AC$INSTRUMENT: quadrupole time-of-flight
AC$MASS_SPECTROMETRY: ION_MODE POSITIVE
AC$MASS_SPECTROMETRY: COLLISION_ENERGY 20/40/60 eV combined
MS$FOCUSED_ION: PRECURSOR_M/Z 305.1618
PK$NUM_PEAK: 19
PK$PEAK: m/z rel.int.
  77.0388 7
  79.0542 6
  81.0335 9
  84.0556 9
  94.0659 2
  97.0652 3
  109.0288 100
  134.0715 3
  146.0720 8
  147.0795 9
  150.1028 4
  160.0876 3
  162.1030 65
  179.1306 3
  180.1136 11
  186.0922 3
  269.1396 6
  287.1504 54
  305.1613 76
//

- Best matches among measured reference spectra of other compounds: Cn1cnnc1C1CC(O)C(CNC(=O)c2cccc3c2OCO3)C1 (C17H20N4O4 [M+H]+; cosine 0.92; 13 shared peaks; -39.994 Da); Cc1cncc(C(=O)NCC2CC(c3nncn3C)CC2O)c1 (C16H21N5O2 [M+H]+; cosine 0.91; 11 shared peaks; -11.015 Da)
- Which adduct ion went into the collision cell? [M+H]+
- What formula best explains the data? C15H20N4O3
- Precursor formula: C15H21N4O3+
- Major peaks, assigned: 287.1504 C15H19N4O2+, 180.1136 C9H14N3O+, 162.1030 C9H12N3+, 146.0720 C8H8N3+, 109.0288 C6H5O2+, 84.0556 C3H6N3+, 81.0335 C5H5O+, 77.0388 C6H5+
- Report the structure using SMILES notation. Cc1cc(C(=O)NCC2CC(c3nncn3C)CC2O)co1
